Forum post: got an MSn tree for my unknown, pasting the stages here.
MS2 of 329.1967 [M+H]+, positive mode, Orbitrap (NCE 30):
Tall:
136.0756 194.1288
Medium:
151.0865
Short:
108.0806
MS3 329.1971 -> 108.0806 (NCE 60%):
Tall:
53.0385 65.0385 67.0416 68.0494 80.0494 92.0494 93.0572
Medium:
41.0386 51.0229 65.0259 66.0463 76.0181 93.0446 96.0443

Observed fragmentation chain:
C18H25N4O2+ -(C11H15N3O2)-> C7H10N+
formula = C18H24N4O2
smiles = COc1ccnc(N2CCN(C(=O)c3cc[nH]c3C(C)C)CC2)c1
